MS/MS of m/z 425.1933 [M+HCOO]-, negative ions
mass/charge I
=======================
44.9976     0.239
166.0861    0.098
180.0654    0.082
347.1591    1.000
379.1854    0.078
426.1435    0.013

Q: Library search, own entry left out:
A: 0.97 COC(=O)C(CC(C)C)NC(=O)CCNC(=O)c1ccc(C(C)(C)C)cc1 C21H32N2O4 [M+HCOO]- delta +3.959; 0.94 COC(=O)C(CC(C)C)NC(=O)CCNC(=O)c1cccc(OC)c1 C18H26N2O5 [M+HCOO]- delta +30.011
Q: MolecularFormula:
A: C19H28N2O6
Q: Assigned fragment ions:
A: 44.9976 CHO2-
Q: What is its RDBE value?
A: 7
Q: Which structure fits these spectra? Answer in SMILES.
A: COC(=O)C(CC(C)C)NC(=O)CCNC(=O)c1ccc(OC)c(OC)c1
Q: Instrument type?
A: Orbitrap ID-X
Q: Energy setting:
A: NCE 15
